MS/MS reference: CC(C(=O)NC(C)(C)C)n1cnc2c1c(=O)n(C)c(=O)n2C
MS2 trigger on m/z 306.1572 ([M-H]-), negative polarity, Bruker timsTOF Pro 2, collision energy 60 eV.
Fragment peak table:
    [94.039,101]
    [122.033,57]
    [122.037,206]
    [135.008,49]
    [164.033,999]
    [179.057,505]
CCS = 175.5
